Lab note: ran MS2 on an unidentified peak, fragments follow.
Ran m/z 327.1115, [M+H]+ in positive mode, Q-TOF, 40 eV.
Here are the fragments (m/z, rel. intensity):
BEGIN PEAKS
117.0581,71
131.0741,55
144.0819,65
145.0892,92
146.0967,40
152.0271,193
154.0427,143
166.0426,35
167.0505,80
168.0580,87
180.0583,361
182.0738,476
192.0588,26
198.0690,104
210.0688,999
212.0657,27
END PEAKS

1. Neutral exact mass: 326.1033
2. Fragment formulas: 210.0688 C11H13ClNO+; 182.0738 C10H13ClN+; 180.0583 C10H11ClN+
3. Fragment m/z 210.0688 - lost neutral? C4H7NO3
4. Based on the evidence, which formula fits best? C15H19ClN2O4
5. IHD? 7
6. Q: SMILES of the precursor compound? C(NC(=O)C(C)C(=O)O)c1cc(Cl)ccc1N1CCOCC1
